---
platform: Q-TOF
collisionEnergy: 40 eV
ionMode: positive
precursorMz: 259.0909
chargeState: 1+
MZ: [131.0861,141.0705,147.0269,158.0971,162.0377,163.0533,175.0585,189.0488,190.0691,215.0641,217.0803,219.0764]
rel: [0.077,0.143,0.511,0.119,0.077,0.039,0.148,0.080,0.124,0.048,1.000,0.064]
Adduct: [M+H]+
Based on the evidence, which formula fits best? C14H14N2OS
Report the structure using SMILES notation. CC(=O)Nc1nc(-c2ccc3c(c2)CCC3)cs1
Name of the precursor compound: N-[4-(2,3-dihydro-1H-inden-5-yl)-1,3-thiazol-2-yl]acetamide
